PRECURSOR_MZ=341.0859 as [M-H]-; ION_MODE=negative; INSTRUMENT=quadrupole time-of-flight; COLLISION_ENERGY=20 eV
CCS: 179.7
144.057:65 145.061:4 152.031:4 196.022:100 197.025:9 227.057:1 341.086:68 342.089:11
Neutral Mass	342.0928
Formula	C17H12F2N4O2
Groups	amide; benzene ring; aryl fluoride
Name	2-[(3,5-difluorophenyl)formamido]-N-(quinoxalin-6-yl)acetamide
Smiles	O=C(CNC(=O)c1cc(F)cc(F)c1)Nc1ccc2nccnc2c1
